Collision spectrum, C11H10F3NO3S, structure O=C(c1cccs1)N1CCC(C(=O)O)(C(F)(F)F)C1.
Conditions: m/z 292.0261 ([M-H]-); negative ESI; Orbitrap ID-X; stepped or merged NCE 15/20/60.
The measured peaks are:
STRONG (over 30%) at m/z 248.036 [C10H9F3NOS-] 82.996 208.023 [C7H5F3NO3-] 228.029 [C10H8F2NOS-].
MEDIUM (5 to 30%) at m/z 56.980 62.988 41.998 [CNO-] 126.001 188.017 [C7H4F2NO3-] 98.041 68.995 [CF3-] 160.022.
